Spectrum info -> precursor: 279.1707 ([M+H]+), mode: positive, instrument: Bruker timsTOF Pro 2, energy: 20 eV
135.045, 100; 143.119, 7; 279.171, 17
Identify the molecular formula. C15H22N2O3. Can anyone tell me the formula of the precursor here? C15H23N2O3+. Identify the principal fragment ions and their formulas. 143.119 C7H15N2O+; 135.045 C8H7O2+. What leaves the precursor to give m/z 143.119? C8H8O2. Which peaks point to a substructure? 135.045 = methylenedioxybenzyl or methoxybenzoyl. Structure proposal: COCCN1CCN(Cc2ccc3c(c2)OCO3)CC1.
